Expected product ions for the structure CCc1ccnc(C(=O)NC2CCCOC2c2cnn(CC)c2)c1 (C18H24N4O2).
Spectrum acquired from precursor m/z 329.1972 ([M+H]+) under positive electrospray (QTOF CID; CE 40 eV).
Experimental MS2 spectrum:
abundant, > 30 %: 109.077 [C6H9N2+] 151.088 [C8H11N2O+] 179.119 [C10H15N2O+]. less abundant, 5–30 %: 81.046 [C4H5N2+] 106.066 [C7H8N+] 123.093 [C7H11N2+] 134.061 [C8H8NO+]. low abundance, ≤ 5 %: 124.077 [C7H10NO+].
